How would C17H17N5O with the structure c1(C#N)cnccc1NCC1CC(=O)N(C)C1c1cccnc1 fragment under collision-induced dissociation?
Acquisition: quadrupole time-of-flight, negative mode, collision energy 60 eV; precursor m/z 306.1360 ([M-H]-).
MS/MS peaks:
    103.0299(123)
    116.0501(84)
    118.0419(1000)
    158.0492(23)
CCS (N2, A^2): 172.7
